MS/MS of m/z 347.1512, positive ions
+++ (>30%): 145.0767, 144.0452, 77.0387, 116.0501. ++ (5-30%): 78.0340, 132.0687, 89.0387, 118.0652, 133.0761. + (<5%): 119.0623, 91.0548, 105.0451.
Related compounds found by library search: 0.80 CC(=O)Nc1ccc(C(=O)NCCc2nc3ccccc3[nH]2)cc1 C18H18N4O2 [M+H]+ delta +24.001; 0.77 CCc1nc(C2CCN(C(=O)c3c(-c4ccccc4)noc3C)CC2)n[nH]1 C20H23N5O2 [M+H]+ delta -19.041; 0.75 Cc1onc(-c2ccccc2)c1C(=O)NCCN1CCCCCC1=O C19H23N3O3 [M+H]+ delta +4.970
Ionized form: [M+H]+
Elemental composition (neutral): C20H18N4O2
Fragmentation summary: 145.0767 C9H9N2+; 144.0452 C9H6NO+; 77.0387 C6H5+
Enter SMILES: C(Cc1cn2ccccc2n1)NC(=O)c1c(-c2ccccc2)noc1C
Instrument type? Bruker timsTOF Pro 2
Which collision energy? 60 eV
Collision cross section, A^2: 184.4
